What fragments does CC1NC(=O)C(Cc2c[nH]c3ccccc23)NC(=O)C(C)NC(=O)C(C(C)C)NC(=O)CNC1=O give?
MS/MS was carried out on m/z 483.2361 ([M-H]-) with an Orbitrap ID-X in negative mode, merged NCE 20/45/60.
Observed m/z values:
strong (>30%): 483.2361 354.1774 243.1452 225.1346 197.1034
medium (5-30%): 215.1141 213.0982 201.0985 183.0878 144.0771 127.0506 126.0668 115.0870 87.0558 73.0401
